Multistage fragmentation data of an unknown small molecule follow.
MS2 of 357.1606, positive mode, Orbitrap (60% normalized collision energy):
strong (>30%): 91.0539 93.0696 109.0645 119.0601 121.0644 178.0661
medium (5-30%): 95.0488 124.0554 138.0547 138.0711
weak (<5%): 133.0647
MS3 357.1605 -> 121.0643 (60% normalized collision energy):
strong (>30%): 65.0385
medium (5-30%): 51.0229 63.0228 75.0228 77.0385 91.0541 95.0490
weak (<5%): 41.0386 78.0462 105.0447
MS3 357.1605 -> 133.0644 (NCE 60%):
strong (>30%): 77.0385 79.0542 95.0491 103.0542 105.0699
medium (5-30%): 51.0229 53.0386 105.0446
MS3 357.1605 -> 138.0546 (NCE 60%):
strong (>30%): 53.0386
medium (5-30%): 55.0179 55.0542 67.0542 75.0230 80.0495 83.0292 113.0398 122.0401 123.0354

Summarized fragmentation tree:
C20H22FN2O3+ -(C12H13FN2O2)-> C8H9O+
C20H22FN2O3+ -(C11H13FN2O2)-> C9H9O+
C20H22FN2O3+ -(C13H14FNO)-> C7H8NO2+
Precursor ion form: [M+H]+. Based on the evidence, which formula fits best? C20H21FN2O3. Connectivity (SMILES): Cc1ccc(OCC(=O)NCC2CC(=O)N(c3ccc(F)cc3)C2)cc1.
